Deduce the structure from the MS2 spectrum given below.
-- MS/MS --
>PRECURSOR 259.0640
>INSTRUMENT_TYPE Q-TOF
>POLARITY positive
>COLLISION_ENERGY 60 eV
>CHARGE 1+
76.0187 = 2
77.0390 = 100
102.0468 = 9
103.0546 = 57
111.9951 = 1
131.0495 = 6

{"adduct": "[M+H]+", "diagnostic_ions": "77.0390 = phenyl", "formula": "C14H11ClN2O", "rdbe": "10", "smiles": "C=Cc1ccc(C(=O)Nc2ncccc2Cl)cc1"}
